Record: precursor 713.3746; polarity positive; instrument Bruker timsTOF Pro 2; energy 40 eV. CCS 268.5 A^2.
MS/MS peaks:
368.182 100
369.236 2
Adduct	[2M+Na]+
Formula	C16H23N7O2
